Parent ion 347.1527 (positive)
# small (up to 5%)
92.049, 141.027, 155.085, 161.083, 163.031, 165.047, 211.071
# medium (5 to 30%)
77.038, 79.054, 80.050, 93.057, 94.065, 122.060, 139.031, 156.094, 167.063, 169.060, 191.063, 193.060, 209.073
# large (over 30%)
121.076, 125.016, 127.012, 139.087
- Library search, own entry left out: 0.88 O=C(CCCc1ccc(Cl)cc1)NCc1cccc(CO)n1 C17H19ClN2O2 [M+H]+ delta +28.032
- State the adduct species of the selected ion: [M+H]+
- Possible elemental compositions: C19H23ClN2O2 (+1.8 ppm), C20H18N4O2 (+7.1 ppm), C13H22N4O7 (-9.9 ppm); 72 CHNOPSFCl formulas within 10 ppm
- Suggest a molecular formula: C19H23ClN2O2
- Peak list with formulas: 191.063 C12H12Cl+, 167.063 C10H12Cl+, 156.094 C12H12+, 139.087 C7H11N2O+, 125.016 C7H6Cl+, 122.060 C7H8NO+, 121.076 C7H9N2+, 79.054 C6H7+
- Any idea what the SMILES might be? CC(C)(CC(=O)NCc1cccc(CO)n1)Cc1ccc(Cl)cc1
- Instrument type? Bruker timsTOF Pro 2
- Energy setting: 40 eV
- CCS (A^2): 175.6
